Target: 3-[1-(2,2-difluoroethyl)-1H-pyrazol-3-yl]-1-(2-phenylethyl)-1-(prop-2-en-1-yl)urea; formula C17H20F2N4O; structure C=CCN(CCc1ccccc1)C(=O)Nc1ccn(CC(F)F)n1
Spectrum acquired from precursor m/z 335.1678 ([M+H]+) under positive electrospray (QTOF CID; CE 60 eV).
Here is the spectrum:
Product m/z | rel_int | assignment
77.0393 | 0.25 | 
79.0549 | 0.22 | 
91.0549 | 0.04 | 
96.0562 | 0.09 | C4H6N3+
103.0551 | 0.31 | 
105.0705 | 1.00 | 
154.0422 | 0.11 | C6H5FN3O+
174.0484 | 0.07 | C6H6F2N3O+
Ion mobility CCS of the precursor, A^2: 173.3
